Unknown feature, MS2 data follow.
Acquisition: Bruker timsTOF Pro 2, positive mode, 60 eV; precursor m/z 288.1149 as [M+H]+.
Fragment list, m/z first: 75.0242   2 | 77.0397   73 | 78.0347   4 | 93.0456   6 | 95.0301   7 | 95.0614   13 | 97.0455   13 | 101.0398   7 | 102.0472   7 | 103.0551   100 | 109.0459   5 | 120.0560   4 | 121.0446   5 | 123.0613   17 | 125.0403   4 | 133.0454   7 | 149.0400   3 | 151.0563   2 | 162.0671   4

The [M+H]+ assignment implies a neutral mass of 288.1149 - 1.0073 = 287.1076 Da.
Only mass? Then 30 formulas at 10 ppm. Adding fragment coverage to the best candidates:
C12H15F2N3O3 -1.8 ppm, 99%
C15H14FN3O2 +2.2 ppm, 100%
C8H11F2N9O +7.5 ppm, 100%
On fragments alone C15H14FN3O2 and C8H11F2N9O are a draw. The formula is C15H14FN3O2 (+2.2 ppm, RDBE 10).
Candidate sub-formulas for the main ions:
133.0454 C9H6F+, loss of C6H9N3O2
123.0613 C8H8F+, loss of C7H7N3O2
109.0459 C7H6F+, loss of C8H9N3O2; fluorobenzyl
97.0455 C6H6F+, loss of C9H9N3O2
95.0301 C6H4F+, loss of C9H11N3O2
Proposed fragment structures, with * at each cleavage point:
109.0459 *Cc1cc(F)ccc1*
97.0455 *c1ccc(F)cc1*
95.0301 *c1ccc(F)cc1*
Taken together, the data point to Cc1ccc(C(=O)NC2COc3ccc(F)cc3C2)nn1 (C15H14FN3O2).
